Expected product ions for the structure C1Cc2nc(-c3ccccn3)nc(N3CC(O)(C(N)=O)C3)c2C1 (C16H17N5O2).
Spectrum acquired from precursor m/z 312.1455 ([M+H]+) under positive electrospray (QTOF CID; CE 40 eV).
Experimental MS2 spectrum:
(225.1141 1000) C13H13N4+
(239.1296 866) C14H15N4+
(267.1239 374) C15H15N4O+
(121.0763 365) C7H9N2+
(196.0874 326) C12H10N3+
(211.1094 161)
(312.1447 130) C16H18N5O2+
(277.1081 128) C16H13N4O+
(222.1033 118) C14H12N3+
(249.1131 118) C15H13N4+
(294.1349 107) C16H16N5O+
(94.0653 81)
CCS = 174.3
